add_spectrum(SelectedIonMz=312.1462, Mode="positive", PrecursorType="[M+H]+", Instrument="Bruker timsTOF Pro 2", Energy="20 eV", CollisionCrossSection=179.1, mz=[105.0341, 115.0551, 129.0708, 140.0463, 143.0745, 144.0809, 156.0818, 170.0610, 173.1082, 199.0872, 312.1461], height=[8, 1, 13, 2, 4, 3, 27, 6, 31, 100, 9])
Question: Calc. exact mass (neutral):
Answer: 311.1382
Question: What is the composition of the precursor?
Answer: C16H18N5O2+
Question: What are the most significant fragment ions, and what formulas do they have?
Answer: 199.0872 C12H11N2O+, 173.1082 C11H13N2+, 156.0818 C11H10N+
Question: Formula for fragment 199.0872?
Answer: C12H11N2O+
Question: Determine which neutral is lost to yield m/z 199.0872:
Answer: C4H7N3O
Question: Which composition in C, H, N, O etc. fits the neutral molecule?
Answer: C16H17N5O2
Question: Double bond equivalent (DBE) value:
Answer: 11
Question: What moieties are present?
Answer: nitrile; urea; benzene ring; pyrrolidine
Question: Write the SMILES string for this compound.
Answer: Cc1nonc1CNC(=O)N1CC(C#N)C(c2ccccc2)C1
